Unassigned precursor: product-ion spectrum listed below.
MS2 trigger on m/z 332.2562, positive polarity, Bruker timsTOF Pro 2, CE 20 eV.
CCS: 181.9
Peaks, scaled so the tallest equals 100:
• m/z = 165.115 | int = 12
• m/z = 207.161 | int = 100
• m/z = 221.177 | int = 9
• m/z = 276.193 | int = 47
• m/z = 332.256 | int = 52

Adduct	[M+H]+
Neutral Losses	C4H8 (butene) to 276.193
Formula	C17H29N7
Smiles	CC(C)c1nc(C2CCCCN2Cc2ncnn2C(C)(C)C)n[nH]1
